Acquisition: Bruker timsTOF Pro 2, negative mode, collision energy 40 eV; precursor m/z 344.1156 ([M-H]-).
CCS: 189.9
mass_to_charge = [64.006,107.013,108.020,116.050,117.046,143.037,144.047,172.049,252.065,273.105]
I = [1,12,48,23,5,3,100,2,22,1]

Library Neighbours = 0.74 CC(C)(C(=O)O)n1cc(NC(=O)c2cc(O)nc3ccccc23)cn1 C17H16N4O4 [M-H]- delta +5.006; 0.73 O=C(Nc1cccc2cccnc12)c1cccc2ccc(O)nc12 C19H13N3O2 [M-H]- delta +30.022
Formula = C19H15N5O2
Fragments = 144.047 C9H6NO-; 116.050 C8H6N-; 108.020 C4H2N3O-
Smiles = O=C(Nc1cnn(Cc2ccncc2)c1)c1cc(O)nc2ccccc12
